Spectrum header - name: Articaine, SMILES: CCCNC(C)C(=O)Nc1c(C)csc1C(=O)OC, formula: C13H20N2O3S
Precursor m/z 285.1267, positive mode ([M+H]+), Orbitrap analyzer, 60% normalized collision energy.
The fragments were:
41.0384 (rel. 6)
43.0541 (rel. 7)
44.0493 (rel. 63)
86.0961 (rel. 100)
